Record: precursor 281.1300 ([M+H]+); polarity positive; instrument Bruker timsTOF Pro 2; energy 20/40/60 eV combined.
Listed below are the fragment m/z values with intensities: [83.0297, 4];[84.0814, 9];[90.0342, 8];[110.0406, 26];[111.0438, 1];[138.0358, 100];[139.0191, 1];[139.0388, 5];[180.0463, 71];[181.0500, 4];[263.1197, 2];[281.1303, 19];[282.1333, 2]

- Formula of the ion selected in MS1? C14H18FN2O3+
- What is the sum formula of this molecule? C14H17FN2O3
- Any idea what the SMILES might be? CC(=O)Nc1ccc(C(=O)N2CCCC2CO)cc1F
